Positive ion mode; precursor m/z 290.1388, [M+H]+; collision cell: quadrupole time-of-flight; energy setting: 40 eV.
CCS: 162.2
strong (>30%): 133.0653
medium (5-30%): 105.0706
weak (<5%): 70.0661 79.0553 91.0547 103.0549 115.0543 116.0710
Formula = C16H19NO4
Groups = carboxylic acid; amide; benzene ring; pyrrolidine
Name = (2R)-1-[2-(3,4-dihydro-1H-2-benzopyran-1-yl)acetyl]pyrrolidine-2-carboxylic acid
Smiles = O=C(O)C1CCCN1C(=O)CC1OCCc2ccccc21
